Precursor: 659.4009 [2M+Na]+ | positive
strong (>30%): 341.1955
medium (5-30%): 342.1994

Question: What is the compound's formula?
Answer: C17H26N4O2
Question: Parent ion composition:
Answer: C34H52N8NaO4+
Question: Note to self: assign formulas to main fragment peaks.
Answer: 341.1955 C17H26N4NaO2+
Question: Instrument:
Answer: Bruker timsTOF Pro 2
Question: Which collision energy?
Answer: 20 eV
Question: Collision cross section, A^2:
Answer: 252.1
